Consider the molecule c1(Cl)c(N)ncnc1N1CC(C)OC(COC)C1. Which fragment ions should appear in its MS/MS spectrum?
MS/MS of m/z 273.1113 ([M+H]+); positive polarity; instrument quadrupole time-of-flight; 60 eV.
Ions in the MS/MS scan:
157.028 999
100.991 972
112.991 259
105.045 254
141.023 237
130.017 179
129.009 124
85.980 123
